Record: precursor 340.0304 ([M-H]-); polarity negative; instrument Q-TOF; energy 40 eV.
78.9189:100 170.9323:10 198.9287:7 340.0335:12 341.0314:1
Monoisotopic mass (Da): 341.0375
What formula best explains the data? C13H16BrN3O3
Interpreted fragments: 198.9287 C6H2BrNO2-; 170.9323 C5H2BrNO-; 78.9189 Br-
Count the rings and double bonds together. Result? 7
Contained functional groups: amide, lactam, pyridine, piperazine, aryl bromide
2D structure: CN1CCN(C(=O)c2c[nH]c(=O)c(Br)c2)C(C)(C)C1=O
